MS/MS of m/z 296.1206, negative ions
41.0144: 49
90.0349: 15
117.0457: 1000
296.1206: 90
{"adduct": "[M-H]-", "formula": "C17H16FN3O", "fragments": "117.0457 C7H5N2-", "rdbe": "11", "groups": "amide; benzene ring; pyrazole; aryl fluoride", "smiles": "c1ccc2cnn(CC(C)C(=O)Nc3ccc(F)cc3)c2c1", "instrument": "Orbitrap ID-X, MSn scans merged into one pseudo-MS2", "collision_energy": "stepped or merged NCE 20/30/40/60"}
